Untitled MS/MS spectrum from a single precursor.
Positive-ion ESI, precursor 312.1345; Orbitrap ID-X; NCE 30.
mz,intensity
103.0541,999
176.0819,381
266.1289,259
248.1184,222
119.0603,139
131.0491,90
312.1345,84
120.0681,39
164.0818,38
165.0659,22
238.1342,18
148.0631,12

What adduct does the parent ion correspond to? [M+H]+. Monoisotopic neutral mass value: 311.1270. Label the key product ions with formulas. 266.1289 C16H16N3O+; 248.1184 C16H14N3+; 176.0819 C9H10N3O+; 164.0818 C8H10N3O+; 131.0491 C9H7O+; 120.0681 C7H8N2+; 119.0603 C7H7N2+; 103.0541 C8H7+. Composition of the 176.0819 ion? C9H10N3O+. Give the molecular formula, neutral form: C17H17N3O3. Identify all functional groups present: carboxylic acid; amide; benzene ring; pyrimidine. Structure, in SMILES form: C(=O)(O)C(CNC(=O)c1ccnc(C2CC2)n1)c1ccccc1.
